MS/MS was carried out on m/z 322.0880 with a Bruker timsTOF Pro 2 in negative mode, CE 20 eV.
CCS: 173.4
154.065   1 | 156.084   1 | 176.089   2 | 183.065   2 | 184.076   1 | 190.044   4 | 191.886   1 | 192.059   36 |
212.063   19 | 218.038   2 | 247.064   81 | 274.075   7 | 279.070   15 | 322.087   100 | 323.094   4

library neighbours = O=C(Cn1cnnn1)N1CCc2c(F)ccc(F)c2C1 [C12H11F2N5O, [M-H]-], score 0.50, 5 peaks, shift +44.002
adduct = [M-H]-
candidate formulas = C14H15ClFN5O (+1.1 ppm), C10H19FN5O2PS (-8.8 ppm), C20H12F3N (+9.6 ppm); 64 CHNOPSFCl formulas within 10 ppm
formula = C14H15ClFN5O
smiles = O=C(Cn1cnnn1)N1CCC(F)(c2ccccc2Cl)CC1
name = 1-[4-(2-chlorophenyl)-4-fluoropiperidin-1-yl]-2-(1H-1,2,3,4-tetrazol-1-yl)ethan-1-one
